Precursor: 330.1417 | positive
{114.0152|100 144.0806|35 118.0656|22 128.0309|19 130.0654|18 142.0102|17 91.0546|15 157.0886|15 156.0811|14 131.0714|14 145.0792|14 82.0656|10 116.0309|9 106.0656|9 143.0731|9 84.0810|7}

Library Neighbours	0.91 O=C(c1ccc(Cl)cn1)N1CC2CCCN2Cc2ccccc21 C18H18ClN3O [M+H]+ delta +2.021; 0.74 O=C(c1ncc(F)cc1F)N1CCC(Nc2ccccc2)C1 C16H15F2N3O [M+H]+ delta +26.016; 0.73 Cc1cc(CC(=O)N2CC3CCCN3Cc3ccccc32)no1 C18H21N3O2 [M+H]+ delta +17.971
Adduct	[M+H]+
Candidate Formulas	C9H20FN5O7 (-0.8 ppm), C18H17F2N3O (+1.4 ppm), C10H24FN5O2S2 (-3.4 ppm), C11H22F2N3O4P (+8.6 ppm), C8H21ClFN9S (+9.4 ppm); 47 CHNOPSFCl formulas within 10 ppm
Formula	C18H17F2N3O
Diagnostic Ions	91.0546 = benzyl/tropylium
Smiles	O=C(c1ncc(F)cc1F)N1CC2CCCN2Cc2ccccc21
Instrument	Bruker timsTOF Pro 2
Collision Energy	60 eV
Ccs	168.7
